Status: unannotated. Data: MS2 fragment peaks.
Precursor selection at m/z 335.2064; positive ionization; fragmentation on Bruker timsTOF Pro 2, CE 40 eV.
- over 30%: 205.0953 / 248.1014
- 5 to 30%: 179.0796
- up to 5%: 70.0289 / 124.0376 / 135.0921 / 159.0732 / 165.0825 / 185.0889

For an [M+H]+ ion, the uncharged species has mass 335.2064 - 1.0073 = 334.1991 Da.
Got 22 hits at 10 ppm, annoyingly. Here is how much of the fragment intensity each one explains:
C10H23FN10O2 +0.5 ppm, 98%
C15H25F3N4O +3.2 ppm, 99%
C13H22N10O +3.9 ppm, 99%
C13H30N6S2 +5.3 ppm, 97%
No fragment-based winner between C15H25F3N4O and C13H22N10O; C15H25F3N4O is assigned (+3.2 ppm, RDBE 4).
Major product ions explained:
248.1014 C10H13F3N3O+, loss of C5H13N
205.0953 C9H12F3N2+, loss of C6H14N2O
179.0796 C7H10F3N2+, loss of C8H16N2O
The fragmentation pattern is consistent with CCC(C)(C)NC(=O)NC(C)c1c(C)nn(CC(F)(F)F)c1C, formula C15H25F3N4O.
